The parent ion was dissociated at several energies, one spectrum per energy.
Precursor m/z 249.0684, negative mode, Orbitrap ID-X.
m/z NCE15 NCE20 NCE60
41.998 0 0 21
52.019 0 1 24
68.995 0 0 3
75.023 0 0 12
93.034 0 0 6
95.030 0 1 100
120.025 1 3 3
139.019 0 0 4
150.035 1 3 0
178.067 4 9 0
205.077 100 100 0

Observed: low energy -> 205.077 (C11H10FN2O-) base peak; high energy -> 95.030 (C6H4F-) base peak.
adduct: [M-H]-
fragments: 205.077 C11H10FN2O-; 95.030 C6H4F-; 75.023 C6H3-; 52.019 C3H2N-; 41.998 CNO-
formula: C12H11FN2O3
smiles: O=C(O)C1=NN(Cc2ccc(F)cc2)C(=O)CC1
